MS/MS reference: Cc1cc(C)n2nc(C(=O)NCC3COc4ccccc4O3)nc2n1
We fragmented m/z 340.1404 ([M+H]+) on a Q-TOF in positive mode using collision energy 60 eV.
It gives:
**Dominant, over 30%** 175.062	174.092	121.029	107.061	106.066	91.055
**Intermediate, 5 to 30%** 174.078	149.083	148.075	131.086	120.056	119.073	118.065	106.040	103.055	93.045	80.050	77.039	67.029	66.034
